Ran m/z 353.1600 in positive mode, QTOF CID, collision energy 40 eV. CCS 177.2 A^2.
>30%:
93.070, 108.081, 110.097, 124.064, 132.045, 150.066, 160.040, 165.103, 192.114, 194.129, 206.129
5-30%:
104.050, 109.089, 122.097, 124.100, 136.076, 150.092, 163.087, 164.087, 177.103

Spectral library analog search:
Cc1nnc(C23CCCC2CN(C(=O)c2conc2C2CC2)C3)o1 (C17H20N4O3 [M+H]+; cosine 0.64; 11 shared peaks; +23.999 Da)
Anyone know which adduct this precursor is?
[M+H]+
Molecular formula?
C19H20N4O3
What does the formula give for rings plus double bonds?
12
Annotation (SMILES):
C(=O)(COc1ccccc1C#N)N1CC2CCCC2(c2nc(C)no2)C1
